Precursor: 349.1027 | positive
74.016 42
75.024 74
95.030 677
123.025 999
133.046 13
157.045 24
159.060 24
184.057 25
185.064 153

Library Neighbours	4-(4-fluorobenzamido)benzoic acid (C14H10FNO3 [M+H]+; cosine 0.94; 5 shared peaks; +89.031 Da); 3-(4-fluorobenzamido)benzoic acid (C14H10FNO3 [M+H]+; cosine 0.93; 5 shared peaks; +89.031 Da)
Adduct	[M+H]+
Neutral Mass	348.0944
Candidate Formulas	C14H24ClF3S2 (-1.7 ppm), C16H22ClFO3S (-2.3 ppm), C17H17FN2O3S (+3.0 ppm); 108 CHNOPSFCl formulas within 10 ppm
Formula	C17H17FN2O3S
Smiles	CC1(NS(=O)(=O)c2ccc(NC(=O)c3ccc(F)cc3)cc2)CC1
Instrument	Bruker timsTOF Pro 2
Collision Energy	60 eV
Ccs	188.9
